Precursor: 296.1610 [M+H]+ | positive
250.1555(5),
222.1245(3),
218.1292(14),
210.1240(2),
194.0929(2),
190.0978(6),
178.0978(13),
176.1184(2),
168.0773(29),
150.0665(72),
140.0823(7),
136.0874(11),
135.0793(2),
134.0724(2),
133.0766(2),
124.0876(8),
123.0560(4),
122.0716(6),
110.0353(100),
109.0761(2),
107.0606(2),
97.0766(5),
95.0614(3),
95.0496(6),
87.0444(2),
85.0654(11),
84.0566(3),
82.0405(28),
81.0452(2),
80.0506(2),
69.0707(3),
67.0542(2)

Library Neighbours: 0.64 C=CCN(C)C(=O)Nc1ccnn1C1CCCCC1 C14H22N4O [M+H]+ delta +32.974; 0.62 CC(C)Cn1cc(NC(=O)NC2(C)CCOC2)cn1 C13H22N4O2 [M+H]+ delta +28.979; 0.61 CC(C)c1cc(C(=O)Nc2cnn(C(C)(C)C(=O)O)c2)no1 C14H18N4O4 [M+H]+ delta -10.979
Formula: C14H21N3O4
Groups: carboxylic acid; amide; methoxy; pyrazole
Smiles: C(=O)(O)C(C)(C)n1cc(NC(=O)CC2(OC)CCC2)cn1
Instrument: Bruker timsTOF Pro 2
Collision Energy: 40 eV
Ccs: 175.4
